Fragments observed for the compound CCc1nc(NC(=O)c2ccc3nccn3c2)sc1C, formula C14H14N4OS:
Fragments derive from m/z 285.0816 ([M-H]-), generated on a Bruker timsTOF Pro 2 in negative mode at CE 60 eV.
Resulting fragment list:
91.0307 20
115.0304 9 C7H3N2-
117.0464 100 C7H5N2-
142.0415 74 C8H4N3-
185.0460 10
CCS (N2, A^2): 170.7
